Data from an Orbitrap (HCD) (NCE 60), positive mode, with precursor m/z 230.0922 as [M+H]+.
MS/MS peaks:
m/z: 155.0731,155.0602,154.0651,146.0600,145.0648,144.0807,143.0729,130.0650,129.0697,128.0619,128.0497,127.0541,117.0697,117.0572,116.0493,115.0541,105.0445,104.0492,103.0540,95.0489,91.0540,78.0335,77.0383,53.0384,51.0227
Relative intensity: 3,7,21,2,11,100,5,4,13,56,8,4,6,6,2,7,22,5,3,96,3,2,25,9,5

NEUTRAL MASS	229.0851
FRAGMENTS	155.0602 C10H7N2+; 77.0383 C6H5+
DIAGNOSTIC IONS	77.0383 = phenyl
FORMULA	C12H11N3O2
SMILES	C1CC1c1c(C(=O)O)nnn1-c1ccccc1
